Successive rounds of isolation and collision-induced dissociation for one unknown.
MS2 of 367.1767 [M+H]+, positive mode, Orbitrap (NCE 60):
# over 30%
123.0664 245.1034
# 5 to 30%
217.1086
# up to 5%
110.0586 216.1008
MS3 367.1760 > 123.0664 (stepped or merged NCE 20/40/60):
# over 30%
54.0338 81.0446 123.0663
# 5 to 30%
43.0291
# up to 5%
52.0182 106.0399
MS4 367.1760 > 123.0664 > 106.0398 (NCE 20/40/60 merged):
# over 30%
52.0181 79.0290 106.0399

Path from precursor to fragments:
C20H23N4O3+ -(C15H16O3)-> C5H7N4+ -(H3N)-> C5H4N3+
1. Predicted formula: C20H22N4O3
2. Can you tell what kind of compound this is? Phenol ethers / Anisoles
3. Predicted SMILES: COc1ccc(COc2ccc(Cc3cnc(N)nc3N)cc2OC)cc1
